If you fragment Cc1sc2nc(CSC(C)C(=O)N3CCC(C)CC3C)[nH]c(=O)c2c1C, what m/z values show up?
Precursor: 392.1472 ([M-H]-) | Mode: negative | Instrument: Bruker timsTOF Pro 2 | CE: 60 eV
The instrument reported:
150.039/3.3
152.018/6.4
178.021/4.3 = C8H6N2OS-
191.029/10.9 = C9H7N2OS-
192.036/5.7 = C9H8N2OS-
193.045/100.0 = C9H9N2OS-
Ion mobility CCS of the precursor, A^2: 191.2
